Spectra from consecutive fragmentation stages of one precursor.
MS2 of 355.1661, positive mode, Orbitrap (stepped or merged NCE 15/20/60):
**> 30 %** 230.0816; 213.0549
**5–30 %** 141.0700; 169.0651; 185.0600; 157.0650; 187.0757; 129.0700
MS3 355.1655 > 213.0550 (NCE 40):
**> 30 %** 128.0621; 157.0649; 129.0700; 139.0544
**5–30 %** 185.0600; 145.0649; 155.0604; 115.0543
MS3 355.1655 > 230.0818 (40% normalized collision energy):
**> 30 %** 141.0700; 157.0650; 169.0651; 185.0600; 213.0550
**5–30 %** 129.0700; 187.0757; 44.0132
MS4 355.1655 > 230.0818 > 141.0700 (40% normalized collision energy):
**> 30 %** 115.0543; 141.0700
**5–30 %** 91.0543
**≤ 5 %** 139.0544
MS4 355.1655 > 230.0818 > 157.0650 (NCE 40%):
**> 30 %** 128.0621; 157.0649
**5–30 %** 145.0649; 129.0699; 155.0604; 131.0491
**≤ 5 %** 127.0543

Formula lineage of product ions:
C20H23N2O4+ -(C7H14N2O)-> C13H9O3+
C20H23N2O4+ -(C7H11NO)-> C13H12NO3+ -(C2H3NO3)-> C11H9+
C20H23N2O4+ -(C7H11NO)-> C13H12NO3+ -(C2H3NO2)-> C11H9O+
adduct: [M+H]+
formula: C20H22N2O4
class: Benzene and substituted derivatives / Biphenyls and derivatives
smiles: NC(=O)c1cccc(-c2cc(OC(=O)NC3CCCCC3)ccc2O)c1
